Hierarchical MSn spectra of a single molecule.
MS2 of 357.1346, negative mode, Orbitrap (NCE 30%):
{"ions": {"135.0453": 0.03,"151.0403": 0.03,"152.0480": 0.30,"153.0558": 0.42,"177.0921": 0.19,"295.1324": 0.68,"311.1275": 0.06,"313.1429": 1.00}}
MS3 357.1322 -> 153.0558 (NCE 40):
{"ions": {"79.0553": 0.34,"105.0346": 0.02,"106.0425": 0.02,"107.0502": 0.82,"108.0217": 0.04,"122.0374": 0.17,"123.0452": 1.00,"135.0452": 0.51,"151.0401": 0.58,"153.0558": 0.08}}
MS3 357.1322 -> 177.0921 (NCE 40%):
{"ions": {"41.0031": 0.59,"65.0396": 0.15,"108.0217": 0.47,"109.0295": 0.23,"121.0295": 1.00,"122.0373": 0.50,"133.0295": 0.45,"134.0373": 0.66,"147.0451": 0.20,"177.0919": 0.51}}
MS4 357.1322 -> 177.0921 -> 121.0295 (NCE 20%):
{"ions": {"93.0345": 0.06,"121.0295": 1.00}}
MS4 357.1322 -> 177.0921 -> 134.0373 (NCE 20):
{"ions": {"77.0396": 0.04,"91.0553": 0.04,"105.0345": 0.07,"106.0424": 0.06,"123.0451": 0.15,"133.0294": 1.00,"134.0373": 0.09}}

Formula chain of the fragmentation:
C20H21O6- -(C12H12O3)-> C8H9O3-
C20H21O6- -(C9H8O4)-> C11H13O2- -(C4H8)-> C7H5O2-
C20H21O6- -(C9H8O4)-> C11H13O2- -(C3H7)-> C8H6O2-
Q: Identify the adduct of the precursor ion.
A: [M-H]-
Q: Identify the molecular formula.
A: C20H22O6
Q: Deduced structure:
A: CC(C)=CCc1ccc(Oc2c(O)cc(C)cc2CO)c(C(=O)O)c1O
Q: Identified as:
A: 2-Hydroxy-6-[2-hydroxy-6-(hydroxymethyl)-4-methyl-phenoxy]-3-(3-methylbut-2-enyl)benzoic acid
Q: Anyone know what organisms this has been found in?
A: Trichoderma harzianum, Talaromyces pinophilus
